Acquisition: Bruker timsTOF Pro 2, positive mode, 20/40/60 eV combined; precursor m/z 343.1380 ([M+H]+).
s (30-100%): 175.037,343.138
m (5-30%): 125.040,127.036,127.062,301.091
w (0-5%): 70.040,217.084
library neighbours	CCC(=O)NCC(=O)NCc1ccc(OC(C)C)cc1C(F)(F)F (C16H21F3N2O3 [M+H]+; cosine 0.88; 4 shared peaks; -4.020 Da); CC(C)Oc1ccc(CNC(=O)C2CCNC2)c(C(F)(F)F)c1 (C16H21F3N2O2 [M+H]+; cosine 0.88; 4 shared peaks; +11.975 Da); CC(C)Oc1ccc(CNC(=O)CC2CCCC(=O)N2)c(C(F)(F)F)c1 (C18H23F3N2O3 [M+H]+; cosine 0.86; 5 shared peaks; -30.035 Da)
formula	C15H17F3N4O2
fragments	301.091 C12H12F3N4O2+; 175.037 C8H6F3O+; 127.062 C4H7N4O+; 127.036 C7H5F2+
groups	amide, benzene ring, trifluoromethyl
smiles	CC(C)Oc1ccc(CNC(=O)Cn2cncn2)c(C(F)(F)F)c1
